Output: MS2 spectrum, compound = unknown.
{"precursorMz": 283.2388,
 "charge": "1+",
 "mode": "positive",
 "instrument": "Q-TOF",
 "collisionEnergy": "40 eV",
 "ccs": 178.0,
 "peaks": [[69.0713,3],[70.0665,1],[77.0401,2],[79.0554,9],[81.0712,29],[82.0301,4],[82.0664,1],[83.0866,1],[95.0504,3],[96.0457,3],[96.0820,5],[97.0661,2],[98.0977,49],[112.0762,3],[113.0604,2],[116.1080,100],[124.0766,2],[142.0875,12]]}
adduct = [M+H]+
formula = C16H30N2O2
smiles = CC1CCCC(CCNC(=O)N2CC(C)C(CO)C2)C1
